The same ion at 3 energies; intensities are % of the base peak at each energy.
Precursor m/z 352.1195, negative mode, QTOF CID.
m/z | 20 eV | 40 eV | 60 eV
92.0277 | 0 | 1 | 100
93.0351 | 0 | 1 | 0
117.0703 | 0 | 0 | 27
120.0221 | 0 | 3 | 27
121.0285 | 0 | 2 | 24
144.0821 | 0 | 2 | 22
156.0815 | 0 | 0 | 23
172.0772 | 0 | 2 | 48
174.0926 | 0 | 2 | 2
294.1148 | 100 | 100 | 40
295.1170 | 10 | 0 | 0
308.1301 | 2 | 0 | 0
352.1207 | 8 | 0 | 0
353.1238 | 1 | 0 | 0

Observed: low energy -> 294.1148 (C18H16NO3-) base peak; high energy -> 92.0277 (C6H4O-) base peak.
Adduct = [M-H]-
Fragments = 294.1148 C18H16NO3-, 172.0772 C11H10NO-, 156.0815 C11H10N-, 144.0821 C10H10N-, 121.0285 C7H5O2-, 120.0221 C7H4O2-, 117.0703 C9H9-, 92.0277 C6H4O-
Formula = C20H19NO5
Smiles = O=C(O)COc1ccc(C(=O)N2CCC3(C2)OCc2ccccc23)cc1
